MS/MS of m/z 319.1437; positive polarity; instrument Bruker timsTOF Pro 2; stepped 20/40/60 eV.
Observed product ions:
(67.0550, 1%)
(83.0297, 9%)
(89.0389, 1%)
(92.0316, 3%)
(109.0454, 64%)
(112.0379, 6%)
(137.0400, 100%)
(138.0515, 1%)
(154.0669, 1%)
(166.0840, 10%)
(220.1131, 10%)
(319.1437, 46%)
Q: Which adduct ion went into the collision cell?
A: [M+H]+
Q: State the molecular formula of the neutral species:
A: C15H18F4N2O
Q: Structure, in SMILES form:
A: Cc1ccc(F)cc1C(=O)NC1CCN(CC(F)(F)F)CC1
Q: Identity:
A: 5-fluoro-2-methyl-N-[1-(2,2,2-trifluoroethyl)piperidin-4-yl]benzamide
